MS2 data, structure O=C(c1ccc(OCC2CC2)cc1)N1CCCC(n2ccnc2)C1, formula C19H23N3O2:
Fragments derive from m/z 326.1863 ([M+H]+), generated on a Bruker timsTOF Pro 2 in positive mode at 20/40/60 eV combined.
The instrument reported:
93.0337 0.10 C6H5O+, 121.0288 1.00 C7H5O2+, 175.0761 0.51 C11H11O2+, 258.1496 0.19 C16H20NO2+, 326.1871 0.35 C19H24N3O2+
Ion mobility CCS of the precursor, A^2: 189.2
